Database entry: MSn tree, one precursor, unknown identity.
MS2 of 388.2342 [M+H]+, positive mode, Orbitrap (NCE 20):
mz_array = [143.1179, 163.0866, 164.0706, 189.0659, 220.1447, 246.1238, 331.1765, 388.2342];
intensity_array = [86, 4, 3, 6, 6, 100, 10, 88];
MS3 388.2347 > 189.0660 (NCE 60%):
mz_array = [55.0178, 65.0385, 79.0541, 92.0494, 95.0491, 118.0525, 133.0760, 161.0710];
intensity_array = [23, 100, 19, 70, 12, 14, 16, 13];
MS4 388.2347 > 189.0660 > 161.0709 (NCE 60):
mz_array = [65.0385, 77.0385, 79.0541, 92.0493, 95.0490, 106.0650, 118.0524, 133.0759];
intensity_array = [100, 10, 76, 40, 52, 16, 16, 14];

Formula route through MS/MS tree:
C20H30N5O3+ -(C10H21N3O)-> C10H9N2O2+ -(CO)-> C9H9N2O+
{"formula": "C20H29N5O3", "smiles": "Cn1cncc1C1C(C(=O)N2CCCC(CC(N)=O)C2)CCC(=O)N1C1CC1"}
